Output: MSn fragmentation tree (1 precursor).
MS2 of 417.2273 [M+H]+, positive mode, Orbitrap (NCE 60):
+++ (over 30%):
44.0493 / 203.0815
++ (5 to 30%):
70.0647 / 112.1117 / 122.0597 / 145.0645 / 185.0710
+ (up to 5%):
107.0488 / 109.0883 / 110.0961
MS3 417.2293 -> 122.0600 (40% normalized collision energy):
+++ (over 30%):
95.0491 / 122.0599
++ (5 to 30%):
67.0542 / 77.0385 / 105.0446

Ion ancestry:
C25H29N4O2+ -(C18H21N3O)-> C7H8NO+
{"formula": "C25H28N4O2", "smiles": "Cc1[nH]c(-c2ccccc2)nc1C(=O)NC1CC2(CCN(C)CC2)Oc2ccccc21"}
